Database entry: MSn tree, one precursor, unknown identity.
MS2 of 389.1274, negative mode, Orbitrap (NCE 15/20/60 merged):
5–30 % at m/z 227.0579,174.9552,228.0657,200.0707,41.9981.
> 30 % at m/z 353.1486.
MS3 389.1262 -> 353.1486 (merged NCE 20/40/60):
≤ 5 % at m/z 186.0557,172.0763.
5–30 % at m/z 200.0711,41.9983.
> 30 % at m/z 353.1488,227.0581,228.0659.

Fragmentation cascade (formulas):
C20H22ClN2O4- -(ClH)-> C20H21N2O4-
ADDUCT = [M+Cl]-
FORMULA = C20H22N2O4
CLASS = Benzenoids > Benzene and substituted derivatives > Biphenyls and derivatives
SMILES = NC(=O)c1cccc(-c2cc(OC(=O)NC3CCCCC3)ccc2O)c1
